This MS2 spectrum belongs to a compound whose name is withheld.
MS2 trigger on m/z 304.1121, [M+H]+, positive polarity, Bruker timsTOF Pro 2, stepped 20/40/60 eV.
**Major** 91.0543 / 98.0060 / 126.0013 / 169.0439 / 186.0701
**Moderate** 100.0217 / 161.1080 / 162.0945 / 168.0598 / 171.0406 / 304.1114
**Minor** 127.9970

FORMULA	C15H17N3O2S
NAME	N-{2-[(2-methyl-1,3-thiazol-5-yl)formamido]ethyl}-2-phenylacetamide
SMILES	Cc1ncc(C(=O)NCCNC(=O)Cc2ccccc2)s1
